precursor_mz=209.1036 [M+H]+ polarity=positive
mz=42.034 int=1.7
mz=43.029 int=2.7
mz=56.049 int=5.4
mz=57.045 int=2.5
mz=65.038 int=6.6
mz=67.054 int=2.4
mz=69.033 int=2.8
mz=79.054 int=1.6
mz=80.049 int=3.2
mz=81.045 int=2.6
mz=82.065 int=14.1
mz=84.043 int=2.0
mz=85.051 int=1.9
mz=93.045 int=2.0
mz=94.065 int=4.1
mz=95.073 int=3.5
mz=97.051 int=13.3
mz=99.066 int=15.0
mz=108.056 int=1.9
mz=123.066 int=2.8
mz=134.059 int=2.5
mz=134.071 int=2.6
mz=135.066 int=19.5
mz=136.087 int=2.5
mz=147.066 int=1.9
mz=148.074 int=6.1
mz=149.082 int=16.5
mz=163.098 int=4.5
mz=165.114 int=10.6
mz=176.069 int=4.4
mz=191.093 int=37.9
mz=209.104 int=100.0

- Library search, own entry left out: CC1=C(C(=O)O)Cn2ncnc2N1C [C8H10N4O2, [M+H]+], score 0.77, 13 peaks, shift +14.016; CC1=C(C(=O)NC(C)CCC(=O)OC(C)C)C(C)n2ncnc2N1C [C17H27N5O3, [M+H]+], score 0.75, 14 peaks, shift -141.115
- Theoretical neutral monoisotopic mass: 208.0960
- Which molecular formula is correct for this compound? C9H12N4O2
- For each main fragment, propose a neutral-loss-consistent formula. 191.093 C9H11N4O+, 165.114 C8H13N4+, 149.082 C7H9N4+, 135.066 C6H7N4+, 99.066 C3H7N4+, 97.051 C3H5N4+, 82.065 C5H8N+, 65.038 C5H5+
- Please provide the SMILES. CC1=C(C(=O)O)C(C)n2ncnc2N1C
- MS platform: Orbitrap ID-X, MSn scans merged into one pseudo-MS2
- Collision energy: NCE 20/40/45/60 merged
